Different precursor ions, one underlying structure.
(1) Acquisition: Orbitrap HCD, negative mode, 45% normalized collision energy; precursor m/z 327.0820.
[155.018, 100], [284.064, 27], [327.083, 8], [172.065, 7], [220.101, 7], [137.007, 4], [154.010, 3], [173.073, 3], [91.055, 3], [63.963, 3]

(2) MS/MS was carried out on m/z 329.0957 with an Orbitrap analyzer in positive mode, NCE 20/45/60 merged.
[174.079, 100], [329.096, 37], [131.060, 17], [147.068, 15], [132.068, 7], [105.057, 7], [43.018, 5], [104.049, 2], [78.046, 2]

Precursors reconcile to 328.0893 from 327.0820 as [M-H]-, 328.0884 from 329.0957 as [M+H]+.
1. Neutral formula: C17H16N2O3S
2. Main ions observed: from the [M+H]+ precursor, 174.079 C10H10N2O+, 132.068 C8H8N2+, 131.060 C8H7N2+
3. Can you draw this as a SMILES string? Cc1ncc(-c2ccc(NS(=O)(=O)c3ccccc3C)cc2)o1
